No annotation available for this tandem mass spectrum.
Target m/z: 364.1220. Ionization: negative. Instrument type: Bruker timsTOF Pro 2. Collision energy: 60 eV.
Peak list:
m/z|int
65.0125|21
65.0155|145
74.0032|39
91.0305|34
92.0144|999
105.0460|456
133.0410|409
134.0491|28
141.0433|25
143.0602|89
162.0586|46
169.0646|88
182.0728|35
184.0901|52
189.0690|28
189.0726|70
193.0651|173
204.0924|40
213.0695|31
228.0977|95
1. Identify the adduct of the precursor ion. [M-H]-
2. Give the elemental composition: C19H16FN5O2
3. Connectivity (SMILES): Cc1cc(C)n(-c2ccc(NC(=O)c3cc(-c4ccco4)[nH]n3)cc2F)n1
